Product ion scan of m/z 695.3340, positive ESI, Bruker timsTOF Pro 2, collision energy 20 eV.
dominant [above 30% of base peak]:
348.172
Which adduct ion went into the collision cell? [2M+H]+. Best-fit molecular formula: C21H21N3O2.
